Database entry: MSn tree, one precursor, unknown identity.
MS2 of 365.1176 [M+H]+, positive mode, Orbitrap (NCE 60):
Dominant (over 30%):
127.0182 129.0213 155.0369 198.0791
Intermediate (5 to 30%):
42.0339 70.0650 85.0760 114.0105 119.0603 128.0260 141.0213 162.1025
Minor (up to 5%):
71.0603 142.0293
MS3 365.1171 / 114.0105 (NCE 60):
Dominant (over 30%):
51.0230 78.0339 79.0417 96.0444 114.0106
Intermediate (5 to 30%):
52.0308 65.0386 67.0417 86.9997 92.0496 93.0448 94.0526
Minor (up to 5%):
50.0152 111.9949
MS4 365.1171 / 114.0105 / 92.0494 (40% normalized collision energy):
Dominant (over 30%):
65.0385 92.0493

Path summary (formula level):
C17H19ClFN4O2+, minus C12H14FN3O2 gives C5H5ClN+
formula	C17H18ClFN4O2
smiles	N1(c2ccncc2Cl)CCN(C(=O)Nc2ccc(OC)c(F)c2)CC1
